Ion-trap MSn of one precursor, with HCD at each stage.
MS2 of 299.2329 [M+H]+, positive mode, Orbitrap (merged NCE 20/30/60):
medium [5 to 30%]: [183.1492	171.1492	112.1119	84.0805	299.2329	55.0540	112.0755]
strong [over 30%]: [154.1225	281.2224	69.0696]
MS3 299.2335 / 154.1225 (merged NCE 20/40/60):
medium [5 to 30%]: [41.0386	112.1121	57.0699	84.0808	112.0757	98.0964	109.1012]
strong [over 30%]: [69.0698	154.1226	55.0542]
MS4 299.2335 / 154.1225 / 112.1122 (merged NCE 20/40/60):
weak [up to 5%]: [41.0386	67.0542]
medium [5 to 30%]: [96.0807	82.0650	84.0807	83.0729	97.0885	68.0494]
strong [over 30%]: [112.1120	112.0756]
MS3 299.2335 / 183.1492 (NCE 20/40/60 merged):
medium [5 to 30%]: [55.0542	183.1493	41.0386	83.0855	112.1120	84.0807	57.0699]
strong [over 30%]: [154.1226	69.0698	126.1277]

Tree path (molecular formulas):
C16H31N2O3+, minus C7H15NO2 gives C9H16NO+, minus C2H2O gives C7H14N+
C16H31N2O3+, minus C6H12O2 gives C10H19N2O+
Formula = C16H30N2O3
Smiles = CC1(C)CCCN(C(=O)NCCC2(O)CCOCC2)CC1
